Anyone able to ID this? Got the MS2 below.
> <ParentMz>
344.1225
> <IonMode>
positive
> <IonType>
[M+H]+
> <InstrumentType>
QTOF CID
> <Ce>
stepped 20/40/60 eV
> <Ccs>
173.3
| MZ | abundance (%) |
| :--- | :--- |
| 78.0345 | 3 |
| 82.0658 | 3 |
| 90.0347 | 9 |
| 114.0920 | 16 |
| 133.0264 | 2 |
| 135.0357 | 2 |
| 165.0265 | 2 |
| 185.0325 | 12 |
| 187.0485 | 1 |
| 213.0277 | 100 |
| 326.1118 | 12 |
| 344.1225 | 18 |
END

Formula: C15H16F3N3O3
Smiles: COC1CC(CO)N(C(=O)c2nc(C(F)(F)F)n3ccccc23)C1
Name: [(2S,4S)-4-methoxy-1-[3-(trifluoromethyl)imidazo[1,5-a]pyridine-1-carbonyl]pyrrolidin-2-yl]methanol
